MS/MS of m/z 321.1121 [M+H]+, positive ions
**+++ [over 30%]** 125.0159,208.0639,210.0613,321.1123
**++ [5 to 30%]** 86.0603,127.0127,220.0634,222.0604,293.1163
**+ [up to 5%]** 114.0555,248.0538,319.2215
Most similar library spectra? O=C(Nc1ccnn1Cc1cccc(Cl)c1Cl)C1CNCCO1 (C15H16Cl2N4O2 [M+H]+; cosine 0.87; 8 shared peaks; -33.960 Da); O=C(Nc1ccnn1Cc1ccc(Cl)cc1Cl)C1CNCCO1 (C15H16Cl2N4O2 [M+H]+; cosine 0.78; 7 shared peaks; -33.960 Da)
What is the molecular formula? C15H17ClN4O2
Annotated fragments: 293.1163 C14H18ClN4O+, 220.0634 C11H11ClN3+, 208.0639 C10H11ClN3+, 125.0159 C7H6Cl+, 86.0603 C4H8NO+
Telltale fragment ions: 125.0159 = chlorobenzyl
2D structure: O=C(Nc1ccnn1Cc1ccc(Cl)cc1)C1CNCCO1
Instrument: Bruker timsTOF Pro 2
Collision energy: 20 eV
CCS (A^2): 170.4
